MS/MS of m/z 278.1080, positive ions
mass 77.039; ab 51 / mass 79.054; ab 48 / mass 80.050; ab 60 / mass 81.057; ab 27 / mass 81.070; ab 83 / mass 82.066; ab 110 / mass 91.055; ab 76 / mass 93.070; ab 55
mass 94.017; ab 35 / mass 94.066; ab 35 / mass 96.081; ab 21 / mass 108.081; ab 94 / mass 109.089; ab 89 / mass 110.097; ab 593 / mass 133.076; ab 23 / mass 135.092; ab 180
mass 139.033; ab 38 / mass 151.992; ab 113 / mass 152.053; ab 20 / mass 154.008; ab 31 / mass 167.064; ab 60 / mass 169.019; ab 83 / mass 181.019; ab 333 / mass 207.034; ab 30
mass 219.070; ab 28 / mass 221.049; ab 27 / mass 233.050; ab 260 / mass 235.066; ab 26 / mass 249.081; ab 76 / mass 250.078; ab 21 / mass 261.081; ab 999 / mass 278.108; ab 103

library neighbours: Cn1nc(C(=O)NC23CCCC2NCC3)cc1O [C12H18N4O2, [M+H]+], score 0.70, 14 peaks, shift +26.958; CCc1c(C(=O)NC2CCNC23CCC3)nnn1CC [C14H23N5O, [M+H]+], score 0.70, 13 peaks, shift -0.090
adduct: [M+H]+
candidate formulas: C10H20N3O2PS (-2.4 ppm), C12H15N5OS (+3.6 ppm), C11H17ClFN3O2 (+5.0 ppm), C6H18Cl2FN7 (+8.1 ppm); 26 CHNOPSFCl formulas within 10 ppm
formula: C12H15N5OS
smiles: c1cc(-c2nnc(N3CCCC34CCNC4)s2)no1
name: 1-[5-(1,2-oxazol-3-yl)-1,3,4-thiadiazol-2-yl]-1,7-diazaspiro[4.4]nonane
instrument: Bruker timsTOF Pro 2
collision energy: 40 eV
ccs: 160.5
